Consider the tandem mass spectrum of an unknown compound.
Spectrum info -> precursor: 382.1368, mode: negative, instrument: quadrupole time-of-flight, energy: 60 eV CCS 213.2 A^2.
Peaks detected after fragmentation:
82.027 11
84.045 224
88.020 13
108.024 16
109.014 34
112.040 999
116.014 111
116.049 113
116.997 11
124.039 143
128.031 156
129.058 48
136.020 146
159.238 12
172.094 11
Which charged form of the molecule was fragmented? [M-H]-. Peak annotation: 136.020 C7H3FNO-, 128.031 C6H4F2N-, 124.039 C6H6NO2-, 112.040 C5H6NO2-, 84.045 C4H6NO-. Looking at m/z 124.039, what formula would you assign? C6H6NO2-. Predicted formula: C21H19F2N3O2. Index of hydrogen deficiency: 13. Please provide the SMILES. CN(Cc1cc2ccccc2[nH]1)C(=O)C1CC(=O)N(c2c(F)cccc2F)C1.
